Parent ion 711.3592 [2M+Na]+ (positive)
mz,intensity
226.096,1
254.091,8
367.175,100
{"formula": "C18H24N4O3", "precursor_ion": "C36H48N8NaO6+", "fragments": "367.175 C18H24N4NaO3+; 254.091 C12H13N3NaO2+", "smiles": "COc1ccc(Cn2ccc(NC(=O)C3CC(OC)CN3C)n2)cc1", "instrument": "Bruker timsTOF Pro 2", "collision_energy": "60 eV", "ccs": "260.9"}
